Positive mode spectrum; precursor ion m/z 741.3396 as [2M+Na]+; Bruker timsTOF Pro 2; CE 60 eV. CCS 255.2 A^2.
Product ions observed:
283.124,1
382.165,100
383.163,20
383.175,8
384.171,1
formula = C18H22FN5O2
rdbe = 10
groups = amide, benzene ring, piperidine, aryl fluoride
name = 3-{1-[2-(2-fluorophenyl)propanoyl]piperidin-4-yl}-N-methyl-1H-1,2,4-triazole-5-carboxamide
smiles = CNC(=O)c1nc(C2CCN(C(=O)C(C)c3ccccc3F)CC2)n[nH]1
